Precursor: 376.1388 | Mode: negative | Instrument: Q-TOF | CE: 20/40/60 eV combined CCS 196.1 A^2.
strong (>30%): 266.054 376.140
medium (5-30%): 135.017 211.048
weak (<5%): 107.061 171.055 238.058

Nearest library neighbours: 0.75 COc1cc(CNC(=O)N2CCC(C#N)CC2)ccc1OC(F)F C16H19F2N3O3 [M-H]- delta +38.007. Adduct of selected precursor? [M-H]-. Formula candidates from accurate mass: C18H18F3N5O (-0.7 ppm), C21H17F2N5 (+2.3 ppm), C13H24F4N3O3P (-8.1 ppm), C23H20FNO3 (+8.9 ppm); 95 CHNOPSFCl formulas within 10 ppm. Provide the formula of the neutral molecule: C18H18F3N5O. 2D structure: c1cc(C(F)(F)F)nn1-c1ccc(CNC(=O)N2CCC(C#N)CC2)cc1.
